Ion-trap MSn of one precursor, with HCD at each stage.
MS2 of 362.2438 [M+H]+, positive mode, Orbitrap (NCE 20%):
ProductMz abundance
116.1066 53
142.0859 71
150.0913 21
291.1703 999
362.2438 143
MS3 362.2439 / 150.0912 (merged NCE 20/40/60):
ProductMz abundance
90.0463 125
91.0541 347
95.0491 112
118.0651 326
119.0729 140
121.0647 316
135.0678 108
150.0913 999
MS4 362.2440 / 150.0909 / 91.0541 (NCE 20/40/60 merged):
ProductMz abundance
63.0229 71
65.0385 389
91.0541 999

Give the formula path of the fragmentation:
C20H32N3O3+, minus C11H20N2O2 gives C9H12NO+, minus C2H5NO gives C7H7+
{"formula": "C20H31N3O3", "smiles": "C1CCN(C(CNC(=O)N2CCOC(C)(C)C2)c2ccc(OC)cc2)C1"}
